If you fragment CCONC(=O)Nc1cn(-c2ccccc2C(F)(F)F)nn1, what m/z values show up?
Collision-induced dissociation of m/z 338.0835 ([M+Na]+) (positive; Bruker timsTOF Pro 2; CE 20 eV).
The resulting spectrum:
200.0558 4
203.0406 6
211.0902 8
211.0961 14
222.0383 100 C9H5N5NaO+
223.0454 74
224.0549 2
265.0304 2
265.0380 6
265.0451 13
338.0860 47 C12H12F3N5NaO2+
